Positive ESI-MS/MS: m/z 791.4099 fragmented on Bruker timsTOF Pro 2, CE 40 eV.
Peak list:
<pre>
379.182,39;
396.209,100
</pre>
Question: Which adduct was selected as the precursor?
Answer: [2M+H]+
Question: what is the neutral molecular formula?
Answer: C23H26FN3O2
Question: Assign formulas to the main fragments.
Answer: 396.209 C23H27FN3O2+
